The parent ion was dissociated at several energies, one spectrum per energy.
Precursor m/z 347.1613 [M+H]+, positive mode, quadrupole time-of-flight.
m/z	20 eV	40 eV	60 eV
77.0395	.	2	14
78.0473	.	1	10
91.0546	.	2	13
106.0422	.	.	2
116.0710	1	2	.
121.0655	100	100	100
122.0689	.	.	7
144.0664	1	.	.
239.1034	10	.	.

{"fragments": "121.0655 C8H9O+; 91.0546 C7H7+; 78.0473 C6H6+; 77.0395 C6H5+", "formula": "C18H22N2O5", "smiles": "COc1ccc(CN2CC(C(=O)OCC3CCNC3=O)CC2=O)cc1"}
